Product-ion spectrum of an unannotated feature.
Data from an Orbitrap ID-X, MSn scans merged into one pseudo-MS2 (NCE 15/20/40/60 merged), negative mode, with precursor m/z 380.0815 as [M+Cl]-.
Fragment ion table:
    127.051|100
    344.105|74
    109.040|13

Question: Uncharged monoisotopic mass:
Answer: 345.1125
Question: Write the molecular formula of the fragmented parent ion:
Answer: C17H16ClFN3O4-
Question: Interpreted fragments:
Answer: 344.105 C17H15FN3O4-; 127.051 C5H7N2O2-; 109.040 C5H5N2O-
Question: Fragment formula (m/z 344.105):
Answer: C17H15FN3O4-
Question: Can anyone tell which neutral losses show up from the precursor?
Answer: ClH (hydrogen chloride) to 344.105
Question: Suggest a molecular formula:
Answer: C17H16FN3O4
Question: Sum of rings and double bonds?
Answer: 11
Question: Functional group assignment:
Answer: amide, imide, benzene ring, aryl fluoride
Question: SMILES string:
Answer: O=C1CCC(NC(=O)CCc2ncc(-c3ccc(F)cc3)o2)C(=O)N1
